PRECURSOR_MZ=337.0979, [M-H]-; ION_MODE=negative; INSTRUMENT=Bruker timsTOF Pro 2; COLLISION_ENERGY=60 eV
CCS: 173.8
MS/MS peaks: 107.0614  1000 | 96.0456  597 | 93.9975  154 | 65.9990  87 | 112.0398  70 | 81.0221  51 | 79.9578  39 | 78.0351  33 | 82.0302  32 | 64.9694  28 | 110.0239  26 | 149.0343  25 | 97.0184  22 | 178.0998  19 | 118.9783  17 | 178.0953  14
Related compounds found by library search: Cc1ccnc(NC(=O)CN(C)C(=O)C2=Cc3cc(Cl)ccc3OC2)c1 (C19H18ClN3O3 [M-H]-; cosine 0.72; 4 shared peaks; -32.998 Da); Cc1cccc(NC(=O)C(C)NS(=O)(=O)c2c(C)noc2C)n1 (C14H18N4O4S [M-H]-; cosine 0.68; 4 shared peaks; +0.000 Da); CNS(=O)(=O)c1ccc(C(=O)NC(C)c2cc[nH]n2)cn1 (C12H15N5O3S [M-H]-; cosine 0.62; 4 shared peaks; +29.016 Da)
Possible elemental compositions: C14H18N4O4S (+0.9 ppm), C13H22O8S (+4.8 ppm), C12H23ClF3O3P (+7.8 ppm); 81 CHNOPSFCl formulas within 10 ppm
So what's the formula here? C14H18N4O4S
Which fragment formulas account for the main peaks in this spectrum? 107.0614 C6H7N2-, 96.0456 C5H6NO-, 93.9975 CH4NO2S-, 82.0302 C4H4NO-, 79.9578 O3S-, 78.0351 C5H4N-, 65.9990 C3NO-
Structure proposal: c1(NC(=O)CN(C)S(=O)(=O)c2c(C)noc2C)ccc(C)cn1
